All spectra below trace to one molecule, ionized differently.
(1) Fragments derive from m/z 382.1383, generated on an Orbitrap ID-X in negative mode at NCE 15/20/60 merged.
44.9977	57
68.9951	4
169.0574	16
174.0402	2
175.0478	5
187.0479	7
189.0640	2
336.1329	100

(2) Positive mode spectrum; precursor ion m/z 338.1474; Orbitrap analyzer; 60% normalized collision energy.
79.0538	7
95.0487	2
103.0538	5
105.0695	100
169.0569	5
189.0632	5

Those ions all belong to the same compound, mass 337.1401 from 382.1383 as [M+HCOO]-, 337.1401 from 338.1474 as [M+H]+.
Formula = C17H18F3N3O
Fragments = from the [M+HCOO]- precursor, 336.1329 C17H17F3N3O-, 187.0479 C8H6F3N2-, 175.0478 C7H6F3N2-, 169.0574 C8H7F2N2-, 68.9951 CF3-
Smiles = C(C(=O)NC(C)c1ccccc1)n1nc(C(F)(F)F)cc1C1CC1
Name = 2-[5-cyclopropyl-3-(trifluoromethyl)-1H-pyrazol-1-yl]-N-(1-phenylethyl)acetamide
